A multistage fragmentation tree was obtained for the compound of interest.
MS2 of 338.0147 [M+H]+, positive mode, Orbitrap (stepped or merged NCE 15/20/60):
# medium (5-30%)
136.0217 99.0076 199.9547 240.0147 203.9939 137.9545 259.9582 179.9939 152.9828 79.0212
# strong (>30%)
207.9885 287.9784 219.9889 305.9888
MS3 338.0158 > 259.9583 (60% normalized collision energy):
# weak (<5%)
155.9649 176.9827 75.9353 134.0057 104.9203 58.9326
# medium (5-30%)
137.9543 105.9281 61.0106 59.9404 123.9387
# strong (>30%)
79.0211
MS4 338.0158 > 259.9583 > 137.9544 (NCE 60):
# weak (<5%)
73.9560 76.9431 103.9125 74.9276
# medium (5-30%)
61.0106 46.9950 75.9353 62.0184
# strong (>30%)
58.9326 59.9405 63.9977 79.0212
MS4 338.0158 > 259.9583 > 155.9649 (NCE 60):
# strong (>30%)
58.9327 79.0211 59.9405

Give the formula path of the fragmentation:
C14H12NO5S2+ -(C2H8NO2)-> C12H4O3S2+
- Molecular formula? C14H11NO5S2
- Assign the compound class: Bi- and oligothiophenes
- SMILES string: s1c(-c2cccs2)cc(NC(=O)C=CC(=O)O)c1C(=O)OC
